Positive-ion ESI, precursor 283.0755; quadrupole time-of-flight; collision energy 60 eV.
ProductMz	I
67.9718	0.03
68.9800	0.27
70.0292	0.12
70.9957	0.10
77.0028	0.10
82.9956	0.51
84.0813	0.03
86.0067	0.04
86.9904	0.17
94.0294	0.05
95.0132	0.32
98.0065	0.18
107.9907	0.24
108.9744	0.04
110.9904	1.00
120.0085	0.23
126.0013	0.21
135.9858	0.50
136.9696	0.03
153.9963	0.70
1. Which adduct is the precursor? [M+H]+
2. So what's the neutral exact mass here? 282.0674
3. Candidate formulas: C20H10O2 (+0.5 ppm), C10H8F2N6O2 (+1.9 ppm), C12H14N2O4S (+2.8 ppm), C9H13ClF2N4O2 (-4.6 ppm); 43 CHNOPSFCl formulas within 10 ppm
4. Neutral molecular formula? C12H14N2O4S
5. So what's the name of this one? 1-(4-carbamoylthiophene-2-carbonyl)piperidine-3-carboxylic acid
6. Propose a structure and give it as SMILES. NC(=O)c1csc(C(=O)N2CCCC(C(=O)O)C2)c1
